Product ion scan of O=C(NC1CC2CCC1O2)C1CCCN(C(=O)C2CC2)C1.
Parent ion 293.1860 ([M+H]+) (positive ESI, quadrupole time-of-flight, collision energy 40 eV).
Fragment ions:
- strong, > 30 %: 84.0820, 112.0766, 152.1078, 225.1609
- medium, 5–30 %: 79.0554, 97.0659, 114.0924, 120.0453, 148.0402, 179.1185, 180.1027, 196.1345, 207.1497
- weak, ≤ 5 %: 77.0396, 96.0818, 110.0611, 111.0924, 126.0920, 137.0720, 208.1336
